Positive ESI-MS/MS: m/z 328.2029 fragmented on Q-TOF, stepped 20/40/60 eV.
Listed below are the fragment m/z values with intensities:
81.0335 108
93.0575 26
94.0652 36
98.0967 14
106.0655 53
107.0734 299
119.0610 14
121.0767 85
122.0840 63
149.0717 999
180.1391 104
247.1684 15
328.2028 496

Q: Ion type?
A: [M+H]+
Q: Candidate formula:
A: C19H25N3O2
Q: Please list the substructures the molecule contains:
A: urea; pyridine; furan
Q: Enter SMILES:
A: Cc1cnccc1CNC(=O)N(Cc1ccoc1)C1CCCCC1
